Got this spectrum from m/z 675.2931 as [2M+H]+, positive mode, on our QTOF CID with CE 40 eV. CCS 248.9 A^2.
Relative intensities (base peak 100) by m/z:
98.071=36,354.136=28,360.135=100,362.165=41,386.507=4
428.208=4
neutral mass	337.1426
formula	C19H19N3O3
precursor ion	C38H39N6O6+
smiles	COC(=O)NCc1ccc(NC(=O)c2cccc3c2ccn3C)cc1
